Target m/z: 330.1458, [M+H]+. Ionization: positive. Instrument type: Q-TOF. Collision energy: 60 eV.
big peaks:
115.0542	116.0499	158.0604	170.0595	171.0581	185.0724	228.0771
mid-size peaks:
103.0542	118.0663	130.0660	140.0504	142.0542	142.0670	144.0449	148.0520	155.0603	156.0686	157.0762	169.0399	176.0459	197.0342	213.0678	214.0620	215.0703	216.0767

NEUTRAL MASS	329.1376
PRECURSOR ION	C17H20N3O4+
FRAGMENTS	228.0771 C12H10N3O2+, 197.0342 C11H5N2O2+, 185.0724 C11H9N2O+, 176.0459 C8H6N3O2+, 148.0520 C7H6N3O+
FORMULA	C17H19N3O4
RDBE	10
GROUPS	amide; alcohol; pyridine; furan
SMILES	Cc1cc(-c2cc(C(=O)NCCCO)c3c(C)noc3n2)c(C)o1
